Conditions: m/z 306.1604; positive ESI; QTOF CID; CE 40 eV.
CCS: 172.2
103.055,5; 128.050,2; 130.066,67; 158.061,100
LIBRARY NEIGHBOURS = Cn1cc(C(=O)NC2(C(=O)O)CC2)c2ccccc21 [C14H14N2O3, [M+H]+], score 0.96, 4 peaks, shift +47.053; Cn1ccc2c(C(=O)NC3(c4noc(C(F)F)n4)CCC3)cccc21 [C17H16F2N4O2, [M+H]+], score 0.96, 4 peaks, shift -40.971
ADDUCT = [M+H]+
NEUTRAL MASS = 305.1528
FORMULA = C19H19N3O
FRAGMENTS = 158.061 C10H8NO+, 130.066 C9H8N+, 103.055 C8H7+
SMILES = Cn1ccc2c(C(=O)N3CCCC3c3ccccn3)cccc21
